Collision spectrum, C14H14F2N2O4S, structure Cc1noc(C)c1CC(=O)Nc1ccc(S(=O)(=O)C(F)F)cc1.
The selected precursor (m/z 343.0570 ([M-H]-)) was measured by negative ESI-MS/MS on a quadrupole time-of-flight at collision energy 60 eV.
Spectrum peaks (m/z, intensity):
91.0434:36 92.0508:12[C6H6N-] 107.0380:30[C6H5NO-] 110.0614:9[C6H8NO-] 118.0303:100[C7H4NO-] 134.0245:9[C7H4NO2-] 144.0455:8 155.0053:11
